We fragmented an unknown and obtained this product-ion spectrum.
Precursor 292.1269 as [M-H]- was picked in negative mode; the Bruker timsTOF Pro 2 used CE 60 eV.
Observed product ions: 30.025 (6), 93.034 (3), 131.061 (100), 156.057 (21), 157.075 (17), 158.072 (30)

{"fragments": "158.072 C9H8N3-; 156.057 C9H6N3-; 131.061 C8H7N2-; 93.034 C6H5O-", "formula": "C15H17F2N3O", "smiles": "Cc1ccc2ncnc(NC3CCCC(F)(F)C3O)c2c1"}
